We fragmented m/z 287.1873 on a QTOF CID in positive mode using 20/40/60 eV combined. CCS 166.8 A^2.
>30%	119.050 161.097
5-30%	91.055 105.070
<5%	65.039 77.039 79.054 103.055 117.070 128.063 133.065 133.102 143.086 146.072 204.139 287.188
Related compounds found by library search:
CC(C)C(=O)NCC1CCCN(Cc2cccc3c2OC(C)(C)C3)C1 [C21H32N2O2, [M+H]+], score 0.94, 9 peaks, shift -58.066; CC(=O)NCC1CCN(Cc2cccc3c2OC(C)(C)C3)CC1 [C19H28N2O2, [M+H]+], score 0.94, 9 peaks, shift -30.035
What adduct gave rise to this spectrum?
[M+H]+
Molecular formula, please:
C16H22N4O
Anything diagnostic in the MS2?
91.055 = benzyl/tropylium
Compound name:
[(2,2-dimethyl-2,3-dihydro-1-benzofuran-7-yl)methyl](methyl)[(1-methyl-1H-1,2,4-triazol-5-yl)methyl]amine
Putative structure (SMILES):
CN(Cc1cccc2c1OC(C)(C)C2)Cc1ncnn1C
